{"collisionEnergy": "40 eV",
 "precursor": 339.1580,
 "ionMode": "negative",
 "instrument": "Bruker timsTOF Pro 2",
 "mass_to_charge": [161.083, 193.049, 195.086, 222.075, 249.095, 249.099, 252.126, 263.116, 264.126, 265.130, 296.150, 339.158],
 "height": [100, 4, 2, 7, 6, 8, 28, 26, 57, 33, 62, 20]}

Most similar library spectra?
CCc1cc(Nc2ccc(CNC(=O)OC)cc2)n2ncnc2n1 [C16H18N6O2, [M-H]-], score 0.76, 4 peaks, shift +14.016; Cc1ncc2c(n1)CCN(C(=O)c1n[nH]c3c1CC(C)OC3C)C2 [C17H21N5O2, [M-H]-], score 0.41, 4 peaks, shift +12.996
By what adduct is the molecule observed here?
[M-H]-
Formulas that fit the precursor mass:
C17H20N6O2 (+1.5 ppm), C15H33O2PS2 (-2.0 ppm), C14H24N6O2S (-8.4 ppm); 49 CHNOPSFCl formulas within 10 ppm
What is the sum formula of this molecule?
C17H20N6O2
What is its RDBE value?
11
Output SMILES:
C(C)(C)c1cc(Nc2ccc(CNC(=O)OC)cc2)n2ncnc2n1
Identify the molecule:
methyl N-[(4-{[5-(propan-2-yl)-[1,2,4]triazolo[1,5-a]pyrimidin-7-yl]amino}phenyl)methyl]carbamate
